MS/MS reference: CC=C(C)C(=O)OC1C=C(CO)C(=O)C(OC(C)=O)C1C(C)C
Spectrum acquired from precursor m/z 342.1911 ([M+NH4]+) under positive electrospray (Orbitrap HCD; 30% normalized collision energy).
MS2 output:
55.0541/15%
83.0489/100%
95.0491/6%
109.1011/4%
119.0860/3%
123.0440/37%
137.0960/16%
147.0803/6%
165.0912/46%
207.1018/11%
